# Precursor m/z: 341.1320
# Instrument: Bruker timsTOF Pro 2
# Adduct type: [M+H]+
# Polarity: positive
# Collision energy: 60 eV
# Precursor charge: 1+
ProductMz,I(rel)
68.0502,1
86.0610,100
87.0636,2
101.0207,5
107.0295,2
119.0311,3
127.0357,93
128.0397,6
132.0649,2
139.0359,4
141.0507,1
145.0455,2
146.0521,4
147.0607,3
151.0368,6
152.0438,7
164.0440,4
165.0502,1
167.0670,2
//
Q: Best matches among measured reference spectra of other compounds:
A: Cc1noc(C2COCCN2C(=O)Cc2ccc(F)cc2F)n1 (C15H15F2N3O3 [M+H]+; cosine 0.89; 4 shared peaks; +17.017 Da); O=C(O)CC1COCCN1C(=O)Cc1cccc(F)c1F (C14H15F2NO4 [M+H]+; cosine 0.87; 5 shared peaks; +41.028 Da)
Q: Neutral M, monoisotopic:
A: 340.1235
Q: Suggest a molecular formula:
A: C16H18F2N2O4
Q: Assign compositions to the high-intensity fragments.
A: 152.0438 C9H6F2+, 127.0357 C7H5F2+, 86.0610 C4H8NO+
Q: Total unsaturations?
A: 8
Q: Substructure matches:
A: carboxylic acid, urea, benzene ring, morpholine, aryl fluoride
Q: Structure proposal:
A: O=C(O)C1CN(C(=O)NC2CC(c3cc(F)cc(F)c3)C2)CCO1
